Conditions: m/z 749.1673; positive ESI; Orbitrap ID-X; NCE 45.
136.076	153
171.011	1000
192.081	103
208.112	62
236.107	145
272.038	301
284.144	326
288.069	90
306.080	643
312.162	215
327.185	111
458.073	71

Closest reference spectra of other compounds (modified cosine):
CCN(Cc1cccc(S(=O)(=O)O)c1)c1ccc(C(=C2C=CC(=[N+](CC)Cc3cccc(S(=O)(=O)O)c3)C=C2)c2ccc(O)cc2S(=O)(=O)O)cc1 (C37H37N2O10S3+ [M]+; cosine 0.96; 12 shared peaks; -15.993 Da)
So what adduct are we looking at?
[M+H]+
Which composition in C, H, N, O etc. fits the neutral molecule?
C37H36N2O9S3
Parent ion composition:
C37H37N2O9S3+
Fragment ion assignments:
458.073 C22H20NO6S2+, 288.069 C15H14NO3S+, 272.038 C14H10NO3S+, 208.112 C15H14N+, 171.011 C7H7O3S+
Predicted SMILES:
CCN(Cc1cccc(S(=O)(=O)[O-])c1)c1ccc(C(=C2C=CC(=[N+](CC)Cc3cccc(S(=O)(=O)O)c3)C=C2)c2ccccc2S(=O)(=O)O)cc1
Compound:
Brillant blue
